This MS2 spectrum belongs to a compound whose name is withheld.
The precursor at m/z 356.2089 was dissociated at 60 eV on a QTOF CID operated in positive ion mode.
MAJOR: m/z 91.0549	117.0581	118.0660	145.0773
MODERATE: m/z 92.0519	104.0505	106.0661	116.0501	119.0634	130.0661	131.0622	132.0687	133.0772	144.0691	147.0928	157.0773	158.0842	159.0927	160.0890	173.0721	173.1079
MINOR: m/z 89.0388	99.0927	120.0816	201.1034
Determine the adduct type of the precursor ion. [M+H]+. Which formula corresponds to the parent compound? C19H25N5O2. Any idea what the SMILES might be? CC(C)Cc1noc(CNC2CC(=O)N(C3CC3)C2c2cccnc2)n1.
